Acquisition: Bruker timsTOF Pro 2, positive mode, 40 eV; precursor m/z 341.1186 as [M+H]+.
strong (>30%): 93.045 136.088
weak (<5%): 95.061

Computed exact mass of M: 340.1106
Chemical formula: C16H16N6OS
Which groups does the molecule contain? amide; tertiary amine; benzene ring
Annotated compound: 5-({methyl[(pyrazin-2-yl)methyl]amino}methyl)-N-phenyl-1,3,4-thiadiazole-2-carboxamide
Tentative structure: CN(Cc1cnccn1)Cc1nnc(C(=O)Nc2ccccc2)s1
